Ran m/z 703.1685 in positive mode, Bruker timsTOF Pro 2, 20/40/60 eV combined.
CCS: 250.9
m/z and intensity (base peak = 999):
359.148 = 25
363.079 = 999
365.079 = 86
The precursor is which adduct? [2M+Na]+
Which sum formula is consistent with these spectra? C15H17FN2O4S
